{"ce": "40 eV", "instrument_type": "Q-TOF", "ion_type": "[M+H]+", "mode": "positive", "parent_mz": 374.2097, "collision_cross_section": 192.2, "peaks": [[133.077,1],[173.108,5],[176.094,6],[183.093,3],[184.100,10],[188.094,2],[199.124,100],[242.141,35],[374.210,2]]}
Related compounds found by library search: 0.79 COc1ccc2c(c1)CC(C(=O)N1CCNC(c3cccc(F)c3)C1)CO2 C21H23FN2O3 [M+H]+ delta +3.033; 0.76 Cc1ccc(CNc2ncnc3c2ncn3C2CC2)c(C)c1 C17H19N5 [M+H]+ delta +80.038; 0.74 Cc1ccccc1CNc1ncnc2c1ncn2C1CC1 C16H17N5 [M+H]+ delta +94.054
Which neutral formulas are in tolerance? C23H26F3N (+1.8 ppm), C21H23N7 (+2.5 ppm), C20H30F3NS (-7.2 ppm), C13H30F2N5O3P (-8.1 ppm), C15H34ClFN3O2P (-9.9 ppm); 54 CHNOPSFCl formulas within 10 ppm
What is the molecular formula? C21H23N7
Can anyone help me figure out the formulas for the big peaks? 242.141 C13H16N5+; 199.124 C13H15N2+; 184.100 C12H12N2+
Annotation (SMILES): Cc1ccc2[nH]c(C3CCCN(c4ncnc5c4ncn5C4CC4)C3)nc2c1
